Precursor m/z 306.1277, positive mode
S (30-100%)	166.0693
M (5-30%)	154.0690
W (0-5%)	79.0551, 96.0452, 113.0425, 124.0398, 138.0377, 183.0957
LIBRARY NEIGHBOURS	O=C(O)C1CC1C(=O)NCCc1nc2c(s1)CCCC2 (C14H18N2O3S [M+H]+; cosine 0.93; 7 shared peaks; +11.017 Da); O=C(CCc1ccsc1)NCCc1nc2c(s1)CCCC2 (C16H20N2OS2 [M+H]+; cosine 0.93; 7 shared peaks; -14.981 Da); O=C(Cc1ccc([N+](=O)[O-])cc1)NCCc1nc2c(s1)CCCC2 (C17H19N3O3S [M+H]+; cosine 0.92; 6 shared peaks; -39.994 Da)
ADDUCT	[M+H]+
NEUTRAL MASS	305.1198
CANDIDATE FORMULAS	C9H18F3N3O5 (+1.9 ppm), C15H19N3O2S (+2.1 ppm), C17H20ClNO2 (+7.1 ppm), C8H19F3N5O2P (-7.9 ppm); 40 CHNOPSFCl formulas within 10 ppm
FORMULA	C15H19N3O2S
FRAGMENTS	166.0693 C9H12NS+; 154.0690 C8H12NS+; 138.0377 C7H8NS+
GROUPS	amide, thiazole
SMILES	Cc1cc(CC(=O)NCCc2nc3c(s2)CCCC3)no1
INSTRUMENT	Bruker timsTOF Pro 2
COLLISION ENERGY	40 eV
CCS	171.5
